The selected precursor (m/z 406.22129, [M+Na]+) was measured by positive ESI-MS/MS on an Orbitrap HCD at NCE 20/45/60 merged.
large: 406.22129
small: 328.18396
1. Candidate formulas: C21H29N5O2 (-0.1 ppm), C15H35Cl2N7 (-2.7 ppm), C18H30FN5O3 (-3.1 ppm), C16H29F4N5O (+3.3 ppm), C18H35F2NO3S (+3.9 ppm); 17 CHNOPSFCl formulas within 5 ppm
2. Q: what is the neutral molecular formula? C21H29N5O2
3. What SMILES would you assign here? C(c1ccccc1)C1CCN(C(=O)N2CC(OC)CC2c2nncn2C)CC1
